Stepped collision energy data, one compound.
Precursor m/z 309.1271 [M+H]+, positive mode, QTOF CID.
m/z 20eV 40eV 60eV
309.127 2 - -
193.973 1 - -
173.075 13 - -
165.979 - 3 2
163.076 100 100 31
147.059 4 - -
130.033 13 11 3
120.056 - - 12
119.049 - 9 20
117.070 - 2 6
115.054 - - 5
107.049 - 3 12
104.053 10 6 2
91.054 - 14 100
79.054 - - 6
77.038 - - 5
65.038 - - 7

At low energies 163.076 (C10H11O2+) dominates the spectrum; 91.054 (C7H7+) does so at high energies.
Question: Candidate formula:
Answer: C15H20N2O3S
Question: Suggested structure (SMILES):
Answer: CC(NC(=O)N1CCSCC1)c1ccc2c(c1)OCCO2
